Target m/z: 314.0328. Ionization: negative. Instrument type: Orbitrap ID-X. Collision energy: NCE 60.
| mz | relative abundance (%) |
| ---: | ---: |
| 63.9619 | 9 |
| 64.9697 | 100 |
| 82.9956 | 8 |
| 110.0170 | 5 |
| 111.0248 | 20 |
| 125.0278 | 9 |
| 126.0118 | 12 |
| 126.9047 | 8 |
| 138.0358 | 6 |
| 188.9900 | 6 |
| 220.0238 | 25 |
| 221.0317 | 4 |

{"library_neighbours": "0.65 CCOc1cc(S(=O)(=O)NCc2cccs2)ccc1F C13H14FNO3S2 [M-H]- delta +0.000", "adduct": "[M-H]-", "candidate_formulas": "C13H14FNO3S2 (+0.5 ppm), C12H10FNO8 (+3.3 ppm), C9H15Cl2N3O5 (+3.8 ppm); 36 CHNOPSFCl formulas within 5 ppm", "formula": "C13H14FNO3S2", "fragments": "111.0248 C6H4FO-; 64.9697 HO2S-; 63.9619 O2S-", "groups": "sulfonamide; benzene ring; thiophene; aryl fluoride", "smiles": "c1cc(CNS(=O)(=O)c2ccc(OCC)c(F)c2)cs1"}
